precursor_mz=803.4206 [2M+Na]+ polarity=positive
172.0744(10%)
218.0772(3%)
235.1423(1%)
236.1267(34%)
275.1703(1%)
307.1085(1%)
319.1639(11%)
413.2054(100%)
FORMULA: C21H30N2O5
FRAGMENTS: 413.2054 C21H30N2NaO5+, 319.1639 C15H24N2NaO4+, 172.0744 C9H11NNaO+
GROUPS: carboxylic acid, amide, benzene ring, piperidine
SMILES: CC(C)(C)C(=O)N1CCC(C(=O)NC(C)(COc2ccccc2)C(=O)O)CC1
NAME: 2-{[1-(2,2-dimethylpropanoyl)piperidin-4-yl]formamido}-2-methyl-3-phenoxypropanoic acid
INSTRUMENT: Bruker timsTOF Pro 2
COLLISION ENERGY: 60 eV
CCS: 278.6
